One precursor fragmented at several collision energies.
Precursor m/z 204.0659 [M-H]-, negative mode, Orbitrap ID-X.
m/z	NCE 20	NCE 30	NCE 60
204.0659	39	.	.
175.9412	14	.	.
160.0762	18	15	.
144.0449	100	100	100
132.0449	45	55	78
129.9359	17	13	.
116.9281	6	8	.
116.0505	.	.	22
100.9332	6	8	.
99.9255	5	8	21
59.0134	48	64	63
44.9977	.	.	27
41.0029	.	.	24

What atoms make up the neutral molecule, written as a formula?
C11H11NO3
Likely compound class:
Organoheterocyclic compounds / Indoles and derivatives
Suggested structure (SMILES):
O=C(O)CCC1C(=O)Nc2ccccc21
